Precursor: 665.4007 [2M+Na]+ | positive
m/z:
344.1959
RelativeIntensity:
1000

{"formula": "C17H27N3O3", "instrument": "Bruker timsTOF Pro 2", "collision_energy": "20 eV", "ccs": "258.4"}
